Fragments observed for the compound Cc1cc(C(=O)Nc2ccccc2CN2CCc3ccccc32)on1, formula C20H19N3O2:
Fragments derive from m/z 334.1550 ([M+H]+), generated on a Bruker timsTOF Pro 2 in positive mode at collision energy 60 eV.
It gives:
77.039 27 C6H5+
82.029 66 C4H4NO+
91.055 27 C7H7+
101.040 11 C8H5+
104.051 24 C7H6N+
118.066 27 C8H8N+
128.050 48 C9H6N+
132.045 100 C8H6NO+
